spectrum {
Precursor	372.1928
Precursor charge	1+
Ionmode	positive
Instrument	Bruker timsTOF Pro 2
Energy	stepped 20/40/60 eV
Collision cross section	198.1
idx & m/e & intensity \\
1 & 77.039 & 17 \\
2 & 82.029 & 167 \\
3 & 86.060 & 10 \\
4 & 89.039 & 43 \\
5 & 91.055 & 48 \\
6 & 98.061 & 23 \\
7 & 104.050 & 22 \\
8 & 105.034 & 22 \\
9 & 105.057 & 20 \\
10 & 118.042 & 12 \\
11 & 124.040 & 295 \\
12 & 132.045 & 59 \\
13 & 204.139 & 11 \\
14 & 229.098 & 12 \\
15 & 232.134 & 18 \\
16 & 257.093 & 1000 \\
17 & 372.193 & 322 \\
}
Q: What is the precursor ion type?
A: [M+H]+
Q: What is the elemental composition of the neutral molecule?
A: C20H25N3O4
Q: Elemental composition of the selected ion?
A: C20H26N3O4+
Q: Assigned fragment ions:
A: 257.093 C14H13N2O3+, 132.045 C8H6NO+, 124.040 C6H6NO2+, 91.055 C7H7+, 82.029 C4H4NO+
Q: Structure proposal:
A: Cc1noc(C)c1C(=O)NCc1ccc(C(=O)N2CC(C)OC(C)C2)cc1
